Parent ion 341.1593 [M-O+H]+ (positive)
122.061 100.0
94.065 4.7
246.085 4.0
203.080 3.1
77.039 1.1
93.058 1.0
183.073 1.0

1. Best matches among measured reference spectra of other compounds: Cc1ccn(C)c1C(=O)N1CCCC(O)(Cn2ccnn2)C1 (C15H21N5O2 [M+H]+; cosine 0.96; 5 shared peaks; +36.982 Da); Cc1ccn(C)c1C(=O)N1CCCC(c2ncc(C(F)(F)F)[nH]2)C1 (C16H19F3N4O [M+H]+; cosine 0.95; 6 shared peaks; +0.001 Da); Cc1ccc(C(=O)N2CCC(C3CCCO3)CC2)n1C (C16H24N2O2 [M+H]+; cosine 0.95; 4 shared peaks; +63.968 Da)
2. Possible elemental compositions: C18H28O3S2 (-2.9 ppm), C16H27F3OS2 (+3.9 ppm), C18H20N4O4 (-4.3 ppm), C19H26F2S2 (+7.1 ppm), C21H19F3N2 (-8.7 ppm); 72 CHNOPSFCl formulas within 10 ppm
3. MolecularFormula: C18H20N4O4
4. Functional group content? amide, pyridine, pyrrolidine
5. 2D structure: CC(C)c1cc(C(=O)N2CC3CC2C3c2ocnc2C(N)=O)cc(=O)[nH]1
6. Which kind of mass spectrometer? Bruker timsTOF Pro 2
7. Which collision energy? 40 eV
